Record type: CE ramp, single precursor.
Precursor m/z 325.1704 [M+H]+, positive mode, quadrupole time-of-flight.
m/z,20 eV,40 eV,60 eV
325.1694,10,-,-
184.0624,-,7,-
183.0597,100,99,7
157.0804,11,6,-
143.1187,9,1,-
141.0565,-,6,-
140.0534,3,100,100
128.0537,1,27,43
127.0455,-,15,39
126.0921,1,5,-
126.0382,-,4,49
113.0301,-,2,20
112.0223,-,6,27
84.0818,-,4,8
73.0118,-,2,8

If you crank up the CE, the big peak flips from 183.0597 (C8H11N2OS+) to 140.0534 (C7H10NS+).
Elemental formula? C15H24N4O2S
Compound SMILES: n1c(C)csc1C(C)CNC(=O)NC1CCN(C(C)=O)CC1
Proper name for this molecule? 1-(1-acetylpiperidin-4-yl)-3-[2-(4-methyl-1,3-thiazol-2-yl)propyl]urea
